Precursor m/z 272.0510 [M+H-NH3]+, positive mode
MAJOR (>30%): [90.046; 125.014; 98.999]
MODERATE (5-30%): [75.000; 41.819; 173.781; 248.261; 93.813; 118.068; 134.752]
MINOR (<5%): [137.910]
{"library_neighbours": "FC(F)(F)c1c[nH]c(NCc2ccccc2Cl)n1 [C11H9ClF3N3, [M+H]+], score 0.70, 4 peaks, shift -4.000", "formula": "C12H17ClN2O2S", "diagnostic_ions": "125.014 = chlorobenzyl", "smiles": "c1(Cl)cc(C)ccc1S(=O)(=O)N1CCC(N)CC1", "instrument": "Bruker timsTOF Pro 2", "collision_energy": "60 eV", "ccs": "151.1"}
